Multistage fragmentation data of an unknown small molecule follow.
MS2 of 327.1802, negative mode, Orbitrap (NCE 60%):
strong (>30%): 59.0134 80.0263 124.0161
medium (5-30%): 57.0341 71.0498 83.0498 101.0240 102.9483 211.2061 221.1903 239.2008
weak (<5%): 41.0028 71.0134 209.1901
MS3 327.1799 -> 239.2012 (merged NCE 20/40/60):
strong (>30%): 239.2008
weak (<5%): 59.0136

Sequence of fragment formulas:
C17H27O6- -(C2O4)-> C15H27O2-
{"adduct": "[M-H]-", "formula": "C17H28O6", "smiles": "CCCCCCCCCCC(C(=O)O)C1(C(=O)O)CCC(=O)O1", "name": "Spiculisporic acid"}
